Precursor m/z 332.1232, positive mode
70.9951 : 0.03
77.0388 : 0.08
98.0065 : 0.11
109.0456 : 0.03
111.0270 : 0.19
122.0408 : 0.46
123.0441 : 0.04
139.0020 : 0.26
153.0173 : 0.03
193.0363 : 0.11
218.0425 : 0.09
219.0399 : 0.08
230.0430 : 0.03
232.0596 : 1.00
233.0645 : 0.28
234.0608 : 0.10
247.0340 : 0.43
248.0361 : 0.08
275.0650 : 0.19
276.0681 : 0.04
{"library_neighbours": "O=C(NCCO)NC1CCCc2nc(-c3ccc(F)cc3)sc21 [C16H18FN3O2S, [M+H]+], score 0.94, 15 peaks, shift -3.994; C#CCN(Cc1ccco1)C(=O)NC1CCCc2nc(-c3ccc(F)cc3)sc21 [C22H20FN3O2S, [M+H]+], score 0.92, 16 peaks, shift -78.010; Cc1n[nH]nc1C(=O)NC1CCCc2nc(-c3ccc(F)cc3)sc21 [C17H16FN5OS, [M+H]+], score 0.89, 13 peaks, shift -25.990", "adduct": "[M+H]+", "formula": "C17H18FN3OS", "fragments": "275.0650 C14H12FN2OS+, 247.0340 C12H8FN2OS+, 234.0608 C12H11FN2S+, 232.0596 C13H11FNS+, 193.0363 C10H8FNS+", "groups": "urea, benzene ring, thiazole, aryl fluoride", "smiles": "O=C(NC1CCCc2nc(-c3ccc(F)cc3)sc21)N1CCC1", "instrument": "Bruker timsTOF Pro 2", "collision_energy": "60 eV", "ccs": "180.2"}
